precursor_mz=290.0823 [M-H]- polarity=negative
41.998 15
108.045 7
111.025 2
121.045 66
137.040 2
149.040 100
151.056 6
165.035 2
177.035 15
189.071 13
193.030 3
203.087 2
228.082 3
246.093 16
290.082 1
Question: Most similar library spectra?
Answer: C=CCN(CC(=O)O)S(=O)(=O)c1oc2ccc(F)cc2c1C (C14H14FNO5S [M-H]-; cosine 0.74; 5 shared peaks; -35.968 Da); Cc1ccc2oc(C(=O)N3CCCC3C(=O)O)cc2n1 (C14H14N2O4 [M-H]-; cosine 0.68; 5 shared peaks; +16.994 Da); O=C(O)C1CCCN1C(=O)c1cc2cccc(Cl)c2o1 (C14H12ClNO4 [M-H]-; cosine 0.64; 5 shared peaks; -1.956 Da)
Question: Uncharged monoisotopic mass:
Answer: 291.0907
Question: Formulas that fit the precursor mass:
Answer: C13H14ClN5O (+3.1 ppm), C9H19ClFNO6 (+3.7 ppm), C15H14FNO4 (-3.8 ppm); 22 CHNOPSFCl formulas within 5 ppm
Question: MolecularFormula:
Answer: C15H14FNO4
Question: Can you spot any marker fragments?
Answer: 41.998 = cyanate
Question: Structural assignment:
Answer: Cc1c(C(=O)N2CCCC2C(=O)O)oc2c(F)cccc12
Question: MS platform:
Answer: Orbitrap ID-X
Question: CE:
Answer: NCE 30
